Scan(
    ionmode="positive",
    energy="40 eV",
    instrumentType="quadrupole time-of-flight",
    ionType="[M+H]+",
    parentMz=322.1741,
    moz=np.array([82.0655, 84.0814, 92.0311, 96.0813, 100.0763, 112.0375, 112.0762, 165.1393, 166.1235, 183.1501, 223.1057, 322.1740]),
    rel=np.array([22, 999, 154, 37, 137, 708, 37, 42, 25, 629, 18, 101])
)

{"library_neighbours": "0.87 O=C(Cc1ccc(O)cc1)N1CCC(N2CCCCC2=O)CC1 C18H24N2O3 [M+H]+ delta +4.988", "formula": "C14H22F3N3O2", "fragments": "183.1501 C10H19N2O+; 112.0375 C3H5F3N+; 84.0814 C5H10N+", "diagnostic_ions": "84.0814 = tetrahydropyridinium (piperidine type)", "smiles": "O=C(CNCC(F)(F)F)N1CCCC(N2CCCCC2=O)C1", "name": "1'-{2-[(2,2,2-trifluoroethyl)amino]acetyl}-[1,3'-bipiperidin]-2-one"}
